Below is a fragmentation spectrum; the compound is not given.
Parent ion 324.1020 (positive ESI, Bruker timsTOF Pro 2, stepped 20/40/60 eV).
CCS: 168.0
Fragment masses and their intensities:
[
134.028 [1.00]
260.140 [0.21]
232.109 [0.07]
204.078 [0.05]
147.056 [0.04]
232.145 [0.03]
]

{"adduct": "[M+H]+", "neutral_mass": "323.0940", "fragments": "260.140 C14H18N3O2+, 232.109 C12H14N3O2+, 134.028 C4H8NO2S+", "neutral_losses": "O2S (sulfur dioxide) to 260.140", "formula": "C14H17N3O4S", "smiles": "CCOc1ccccc1-c1noc(CN2CCCS2(=O)=O)n1"}
